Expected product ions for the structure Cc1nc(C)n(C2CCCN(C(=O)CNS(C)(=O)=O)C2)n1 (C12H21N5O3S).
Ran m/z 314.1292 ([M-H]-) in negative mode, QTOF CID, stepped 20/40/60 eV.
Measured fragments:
INTENSE (>30%): m/z 96.058 [C4H6N3-] / 217.066 [C8H13N2O3S-] / 314.130 [C12H20N5O3S-]
MODERATE (5-30%): m/z 78.987 [CH3O2S-]
FAINT (<5%): m/z 63.964 [O2S-]
CCS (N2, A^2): 172.2
